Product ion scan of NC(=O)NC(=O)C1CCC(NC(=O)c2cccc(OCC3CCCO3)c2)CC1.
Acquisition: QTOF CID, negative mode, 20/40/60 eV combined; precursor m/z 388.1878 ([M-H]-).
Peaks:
Large: 327.172 345.182
Medium: 220.098 388.187
Small: 92.026 92.029 177.091
